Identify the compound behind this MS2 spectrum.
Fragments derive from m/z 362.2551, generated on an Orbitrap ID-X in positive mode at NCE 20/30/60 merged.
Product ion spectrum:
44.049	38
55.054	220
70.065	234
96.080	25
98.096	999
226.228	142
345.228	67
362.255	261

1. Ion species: [M+H]+
2. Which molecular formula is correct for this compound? C19H31N5O2
3. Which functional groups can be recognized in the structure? amide, tertiary amine, piperidine
4. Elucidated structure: CN1CCC(N2CCC(CCNC(=O)c3ccc(C(N)=O)[nH]3)CC2)CC1
